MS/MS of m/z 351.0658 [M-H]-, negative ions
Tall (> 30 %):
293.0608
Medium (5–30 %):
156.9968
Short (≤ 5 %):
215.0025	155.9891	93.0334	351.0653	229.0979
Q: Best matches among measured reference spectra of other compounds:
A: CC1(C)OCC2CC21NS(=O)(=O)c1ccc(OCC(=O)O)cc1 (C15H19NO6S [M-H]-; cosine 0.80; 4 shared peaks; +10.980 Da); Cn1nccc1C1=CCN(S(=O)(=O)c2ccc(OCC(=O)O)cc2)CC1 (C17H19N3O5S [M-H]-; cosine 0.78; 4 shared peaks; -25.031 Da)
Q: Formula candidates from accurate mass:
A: C15H16N2O6S (+0.5 ppm), C14H18ClFO7 (+1.6 ppm), C9H19Cl2FN4O5 (+4.0 ppm), C15H19ClF2O3S (+5.5 ppm), C12H20N2O6S2 (-9.1 ppm); 133 CHNOPSFCl formulas within 10 ppm
Q: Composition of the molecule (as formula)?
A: C15H16N2O6S
Q: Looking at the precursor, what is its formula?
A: C15H15N2O6S-
Q: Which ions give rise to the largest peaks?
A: 293.0608 C13H13N2O4S-; 215.0025 C8H7O5S-; 156.9968 C6H5O3S-; 155.9891 C6H4O3S-; 93.0334 C6H5O-
Q: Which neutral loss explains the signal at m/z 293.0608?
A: C2H2O2
Q: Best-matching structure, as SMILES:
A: Cc1noc(C2CC2)c1NS(=O)(=O)c1ccc(OCC(=O)O)cc1
Q: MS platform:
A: Bruker timsTOF Pro 2
Q: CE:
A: 20 eV
Q: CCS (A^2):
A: 242.3
